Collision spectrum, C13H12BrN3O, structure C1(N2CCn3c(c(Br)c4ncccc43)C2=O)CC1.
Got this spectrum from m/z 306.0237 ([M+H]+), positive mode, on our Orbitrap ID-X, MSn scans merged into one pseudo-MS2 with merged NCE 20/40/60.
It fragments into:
82.0649 4
89.0384 3
116.0368 3
116.0493 3
118.0524 3
143.0602 10
144.0680 7
170.0712 8
195.9630 4
196.9708 3
208.9709 2
212.9658 2
222.9865 3
288.0131 3
306.0236 100
